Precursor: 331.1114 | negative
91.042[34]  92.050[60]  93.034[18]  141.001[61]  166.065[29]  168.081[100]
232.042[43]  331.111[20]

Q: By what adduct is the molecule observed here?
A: [M-H]-
Q: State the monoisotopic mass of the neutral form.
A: 332.1195
Q: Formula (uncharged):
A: C17H20N2O3S
Q: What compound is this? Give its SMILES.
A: CCOC(=O)c1c(-c2ccc(OC)cc2)csc1N=CN(C)C
Q: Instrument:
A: Orbitrap ID-X
Q: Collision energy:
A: NCE 60%
